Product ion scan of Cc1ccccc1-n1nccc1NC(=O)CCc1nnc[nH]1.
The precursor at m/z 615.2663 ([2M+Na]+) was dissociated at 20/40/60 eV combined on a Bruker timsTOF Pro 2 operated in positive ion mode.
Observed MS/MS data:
HIGH (>30%) at m/z 319.1288 [C15H16N6NaO+].
MID (5-30%) at m/z 147.0673; 221.0814.
